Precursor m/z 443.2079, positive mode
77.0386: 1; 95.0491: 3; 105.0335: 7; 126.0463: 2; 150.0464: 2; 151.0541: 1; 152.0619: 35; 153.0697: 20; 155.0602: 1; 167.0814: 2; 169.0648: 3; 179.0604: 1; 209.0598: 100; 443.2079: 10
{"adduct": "[M+H]+", "neutral_mass": "442.2005", "formula": "C26H26N4O3", "fragments": "209.0598 C14H9O2+, 153.0697 C12H9+, 152.0619 C12H8+, 105.0335 C7H5O+", "rdbe": "16", "smiles": "O=C(c1ccccc1)c1ccccc1C(=O)N1CCN(C(=O)c2cc3n(n2)CCCC3)CC1", "instrument": "Orbitrap ID-X, MSn scans merged into one pseudo-MS2", "collision_energy": "NCE 20/30/40/60 merged"}
